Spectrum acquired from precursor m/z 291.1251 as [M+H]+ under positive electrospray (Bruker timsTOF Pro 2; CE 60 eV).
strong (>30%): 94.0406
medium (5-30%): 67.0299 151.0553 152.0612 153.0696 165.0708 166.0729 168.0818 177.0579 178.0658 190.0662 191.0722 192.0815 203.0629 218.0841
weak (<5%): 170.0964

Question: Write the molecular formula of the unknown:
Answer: C17H14N4O
Question: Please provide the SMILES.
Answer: Nc1nccnc1C(=O)Nc1ccccc1-c1ccccc1
